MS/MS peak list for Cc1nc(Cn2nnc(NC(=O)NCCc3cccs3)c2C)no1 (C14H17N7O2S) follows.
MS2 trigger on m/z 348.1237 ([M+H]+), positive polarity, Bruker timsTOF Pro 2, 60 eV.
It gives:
<mz>67.0551 69.0093 77.0393 78.0472 81.0456 83.0612 85.0110 96.0203 97.0405 98.0723 108.0563 111.0269 125.0465 125.0822 137.0462 221.0790</mz>
<RelativeIntensity>0.08 0.05 0.30 0.10 0.34 0.51 0.06 0.04 0.19 0.05 0.17 1.00 0.04 0.03 0.20 0.09</RelativeIntensity>
<ann>"" "C2HN2O+" "" "" "C4H5N2+" "" "C4H5S+" "" "C4H5N2O+" "C4H8N3+" "" "C6H7S+" "C4H5N4O+" "" "C5H5N4O+" "C8H9N6O2+"</ann>
Collision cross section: 180.0
